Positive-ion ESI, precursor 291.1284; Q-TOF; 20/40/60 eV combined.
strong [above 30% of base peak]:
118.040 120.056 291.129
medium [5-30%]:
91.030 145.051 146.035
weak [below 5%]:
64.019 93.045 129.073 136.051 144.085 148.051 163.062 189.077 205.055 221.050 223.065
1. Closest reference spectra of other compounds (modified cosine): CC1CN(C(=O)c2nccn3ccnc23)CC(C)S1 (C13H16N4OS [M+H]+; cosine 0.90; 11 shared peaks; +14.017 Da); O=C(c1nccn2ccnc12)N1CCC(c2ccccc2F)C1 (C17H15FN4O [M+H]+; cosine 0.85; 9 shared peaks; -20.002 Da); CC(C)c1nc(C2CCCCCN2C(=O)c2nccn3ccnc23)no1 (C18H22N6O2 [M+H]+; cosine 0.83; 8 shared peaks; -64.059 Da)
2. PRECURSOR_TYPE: [M+H]+
3. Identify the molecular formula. C14H18N4OS
4. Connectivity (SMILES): CC(C)C1CN(C(=O)c2nccn3ccnc23)CCS1
5. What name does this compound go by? 4-{imidazo[1,2-a]pyrazine-8-carbonyl}-2-(propan-2-yl)thiomorpholine
